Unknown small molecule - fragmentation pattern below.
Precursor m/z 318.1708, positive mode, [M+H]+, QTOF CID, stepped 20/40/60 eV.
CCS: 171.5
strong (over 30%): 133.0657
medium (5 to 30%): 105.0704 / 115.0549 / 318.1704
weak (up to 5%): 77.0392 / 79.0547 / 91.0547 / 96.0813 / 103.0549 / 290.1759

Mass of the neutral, [M+H]+ basis: 318.1708 - 1.0073 = 317.1635 Da
Tolerance 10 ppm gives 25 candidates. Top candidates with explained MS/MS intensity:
C18H23NO4 +2.6 ppm, 100%
C16H20FN5O -5.2 ppm, 99%
C18H24ClN3 -7.4 ppm, 99%
The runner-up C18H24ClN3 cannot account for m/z 290.1759, which C18H23NO4 explains as C17H24NO3+.
Fragments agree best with C18H23NO4, which has 8 rings plus double bonds and a +2.6 ppm error.
Here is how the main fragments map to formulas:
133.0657 C9H9O+, loss of C9H15NO3
115.0549 C9H7+, loss of C9H17NO4
105.0704 C8H9+, loss of C10H15NO4
103.0549 C8H7+, loss of C10H17NO4
79.0547 C6H7+, loss of C12H17NO4
Output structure O=C(O)CCC1CCCN(C(=O)C2OCCc3ccccc32)C1, formula C18H23NO4.
